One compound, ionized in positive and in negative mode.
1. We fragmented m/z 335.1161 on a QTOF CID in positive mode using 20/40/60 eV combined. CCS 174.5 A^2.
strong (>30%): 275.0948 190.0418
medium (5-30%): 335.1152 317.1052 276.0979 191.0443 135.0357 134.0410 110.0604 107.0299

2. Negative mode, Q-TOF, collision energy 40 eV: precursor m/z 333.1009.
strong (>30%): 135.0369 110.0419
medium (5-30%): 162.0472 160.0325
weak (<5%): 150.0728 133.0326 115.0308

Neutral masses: 334.1088 from 335.1161 as [M+H]+, 334.1082 from 333.1009 as [M-H]-.
FORMULA	C15H15FN4O4
FRAGMENTS	from the [M-H]- precursor, 162.0472 C8H5FN3-, 160.0325 C8H3FN3-
SMILES	O=C(O)CC1CN(C(=O)c2cnn(-c3ccc(F)cc3)n2)CCO1
NAME	2-{4-[2-(4-fluorophenyl)-2H-1,2,3-triazole-4-carbonyl]morpholin-2-yl}acetic acid
